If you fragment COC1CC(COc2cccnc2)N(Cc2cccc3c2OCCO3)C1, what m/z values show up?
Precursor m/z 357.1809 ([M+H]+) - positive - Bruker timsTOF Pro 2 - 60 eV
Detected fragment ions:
DOMINANT (above 30% of base peak): 77.039 [C6H5+] 149.060 [C9H9O2+]
INTERMEDIATE (5-30%): 91.055 [C7H7+] 93.070 [C7H9+] 103.055 [C8H7+] 105.034 [C7H5O+] 107.050 [C7H7O+] 121.065 [C8H9O+] 123.045 [C7H7O2+] 131.050 [C9H7O+]
MINOR (below 5%): 93.034 [C6H5O+] 134.037 [C8H6O2+]
CCS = 179.8
